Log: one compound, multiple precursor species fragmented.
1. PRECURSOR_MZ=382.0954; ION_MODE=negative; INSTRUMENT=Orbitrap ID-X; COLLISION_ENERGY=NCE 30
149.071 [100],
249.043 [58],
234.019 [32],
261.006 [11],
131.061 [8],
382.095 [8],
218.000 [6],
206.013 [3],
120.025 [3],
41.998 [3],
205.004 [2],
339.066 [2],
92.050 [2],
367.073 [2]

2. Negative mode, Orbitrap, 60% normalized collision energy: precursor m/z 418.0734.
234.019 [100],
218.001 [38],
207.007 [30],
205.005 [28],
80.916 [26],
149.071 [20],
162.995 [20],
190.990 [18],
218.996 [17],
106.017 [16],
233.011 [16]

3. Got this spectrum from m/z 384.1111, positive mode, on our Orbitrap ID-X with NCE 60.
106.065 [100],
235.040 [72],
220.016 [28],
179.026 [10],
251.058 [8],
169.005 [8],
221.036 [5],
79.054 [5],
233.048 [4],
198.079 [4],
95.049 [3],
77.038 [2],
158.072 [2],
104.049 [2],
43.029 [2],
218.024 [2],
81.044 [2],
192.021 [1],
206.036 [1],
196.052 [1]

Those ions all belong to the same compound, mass 383.1027 from 382.0954 as [M-H]-, 383.1040 from 418.0734 as [M+Cl]-, 383.1038 from 384.1111 as [M+H]+.
Formula: C20H18ClN3O3
Fragments: from the [M-H]- precursor, 261.006 C12H6ClN2O3-; 249.043 C12H10ClN2O2-; 218.000 C11H5ClNO2-; 149.071 C8H9N2O-; 131.061 C8H7N2-
Smiles: COc1ccc(-c2ccc(C=NNC(=O)CNc3ccccc3)o2)cc1Cl
